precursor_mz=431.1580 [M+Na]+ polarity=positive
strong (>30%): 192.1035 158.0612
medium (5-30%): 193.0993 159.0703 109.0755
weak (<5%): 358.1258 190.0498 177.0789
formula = C23H24N2O5
precursor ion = C23H24N2NaO5+
groups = carboxylic acid, amide, methoxy, benzene ring, indole
name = 2-[6,7-dimethoxy-2-(1-methyl-1H-indole-2-carbonyl)-1,2,3,4-tetrahydroisoquinolin-1-yl]acetic acid
smiles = COc1cc2c(cc1OC)C(CC(=O)O)N(C(=O)c1cc3ccccc3n1C)CC2
instrument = Bruker timsTOF Pro 2
collision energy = 40 eV
ccs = 215.4
